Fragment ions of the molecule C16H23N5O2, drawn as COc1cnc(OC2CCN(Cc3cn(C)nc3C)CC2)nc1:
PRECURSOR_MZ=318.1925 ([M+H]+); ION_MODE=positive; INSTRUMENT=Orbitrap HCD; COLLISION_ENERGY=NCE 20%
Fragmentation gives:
 Peak m/z     Abund annotation
-----------------------------
  82.0649        23    C5H8N+
 109.0758      1000   C6H9N2+
 192.1494        77 C11H18N3+
 235.1191        70
 318.1928        21 C16H24N5O2+
